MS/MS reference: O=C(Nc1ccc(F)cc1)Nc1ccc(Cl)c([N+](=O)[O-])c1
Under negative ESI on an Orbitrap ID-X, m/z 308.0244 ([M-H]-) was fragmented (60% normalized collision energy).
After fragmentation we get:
> picco 170.996 int. 35 C6H4ClN2O2-
> picco 140.998 int. 15
> picco 123.995 int. 3 C6H3ClN-
> picco 110.041 int. 9 C6H5FN-
> picco 45.993 int. 100 NO2-
